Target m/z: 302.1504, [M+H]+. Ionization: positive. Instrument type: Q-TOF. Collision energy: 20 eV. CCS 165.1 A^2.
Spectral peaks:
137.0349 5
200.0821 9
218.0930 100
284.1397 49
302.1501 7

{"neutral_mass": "301.1426", "candidate_formulas": "C16H19N3O3 (+1.6 ppm), C13H20FN3O4 (-2.2 ppm), C12H23F3NO2P (+4.2 ppm), C12H25ClFNO4 (-8.3 ppm); 31 CHNOPSFCl formulas within 10 ppm", "formula": "C16H19N3O3", "groups": "carboxylic acid, amide, pyrrolidine, pyrazole", "smiles": "Cn1ncc(C(=O)O)c1C(=O)N1CC2C3C=CC(C3)C2(C)C1"}
